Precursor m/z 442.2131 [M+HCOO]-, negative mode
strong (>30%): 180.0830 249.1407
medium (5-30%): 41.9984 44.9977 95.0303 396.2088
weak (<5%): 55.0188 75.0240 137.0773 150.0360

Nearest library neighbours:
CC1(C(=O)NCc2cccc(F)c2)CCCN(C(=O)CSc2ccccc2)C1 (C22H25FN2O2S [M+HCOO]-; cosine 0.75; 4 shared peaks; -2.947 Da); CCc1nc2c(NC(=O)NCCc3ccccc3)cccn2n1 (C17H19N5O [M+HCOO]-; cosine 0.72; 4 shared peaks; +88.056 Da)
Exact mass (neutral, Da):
397.2166
Formula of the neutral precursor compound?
C23H28FN3O2
Product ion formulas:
396.2088 C23H27FN3O2-; 249.1407 C14H18FN2O-; 180.0830 C10H11FNO-; 150.0360 C8H5FNO-; 95.0303 C6H4F-; 75.0240 C6H3-; 41.9984 CNO-
In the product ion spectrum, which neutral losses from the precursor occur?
CH2O2 (formic acid from the adduct) to 396.2088
Structure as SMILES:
CC1(C(=O)NCc2ccc(F)cc2)CCCN(C(=O)NCCc2ccccc2)C1
Identify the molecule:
N3-[(4-FLUOROPHENYL)METHYL]-3-METHYL-N1-(2-PHENYLETHYL)PIPERIDINE-1,3-DICARBOXAMIDE
Instrument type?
Orbitrap ID-X, MSn scans merged into one pseudo-MS2
Collision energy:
NCE 15/20/40/60 merged
